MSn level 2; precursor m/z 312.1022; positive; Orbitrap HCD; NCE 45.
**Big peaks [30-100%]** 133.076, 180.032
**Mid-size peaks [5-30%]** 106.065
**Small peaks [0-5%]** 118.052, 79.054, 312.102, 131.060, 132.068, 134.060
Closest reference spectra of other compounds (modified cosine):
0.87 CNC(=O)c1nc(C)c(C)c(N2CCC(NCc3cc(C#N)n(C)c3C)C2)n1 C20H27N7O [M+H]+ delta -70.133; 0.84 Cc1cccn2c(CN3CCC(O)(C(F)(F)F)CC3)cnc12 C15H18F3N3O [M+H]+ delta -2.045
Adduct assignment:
[M+H]+
Mass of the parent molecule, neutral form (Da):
311.0938
Formula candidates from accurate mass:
C10H18FN3O5S (-0.6 ppm), C8H12F3N7O3 (-1.4 ppm), C18H14FNO3 (-2.7 ppm), C16H14ClN5 (+3.7 ppm); 24 CHNOPSFCl formulas within 5 ppm
Empirical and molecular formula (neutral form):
C16H14ClN5
Annotation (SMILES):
Clc1ccc2ncnc(N3C4CCC3c3cn[nH]c3C4)c2c1
